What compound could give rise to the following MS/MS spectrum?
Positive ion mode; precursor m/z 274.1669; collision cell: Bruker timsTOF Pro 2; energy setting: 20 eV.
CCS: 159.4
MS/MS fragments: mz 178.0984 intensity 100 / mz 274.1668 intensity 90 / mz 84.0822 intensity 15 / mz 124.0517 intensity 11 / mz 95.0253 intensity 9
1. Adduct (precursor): [M+H]+
2. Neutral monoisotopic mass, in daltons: 273.1590
3. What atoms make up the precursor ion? C14H20N5O+
4. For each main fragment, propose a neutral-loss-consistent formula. 178.0984 C9H12N3O+; 124.0517 C5H6N3O+; 95.0253 C4H3N2O+; 84.0822 C5H10N+
5. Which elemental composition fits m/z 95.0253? C4H3N2O+
6. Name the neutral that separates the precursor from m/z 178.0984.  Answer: C5H8N2
7. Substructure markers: 84.0822 = tetrahydropyridinium (piperidine type)
8. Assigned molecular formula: C14H19N5O
9. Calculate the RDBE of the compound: 8
10. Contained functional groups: amide, piperidine, pyrazole
11. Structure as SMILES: Cc1cc(C)n(C2CCCN(C(=O)c3cc[nH]n3)C2)n1
12. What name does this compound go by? 3-(3,5-dimethyl-1H-pyrazol-1-yl)-1-(1H-pyrazole-3-carbonyl)piperidine
